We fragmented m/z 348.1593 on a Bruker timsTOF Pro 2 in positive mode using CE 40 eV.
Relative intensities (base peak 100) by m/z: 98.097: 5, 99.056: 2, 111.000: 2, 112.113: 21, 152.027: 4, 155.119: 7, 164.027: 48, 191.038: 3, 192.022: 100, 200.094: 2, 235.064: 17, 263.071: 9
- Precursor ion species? [M+H]+
- Formula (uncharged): C17H22ClN5O
- Propose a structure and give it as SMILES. Cc1c(C(=O)NCCN2CCCCC2)nnn1-c1cccc(Cl)c1
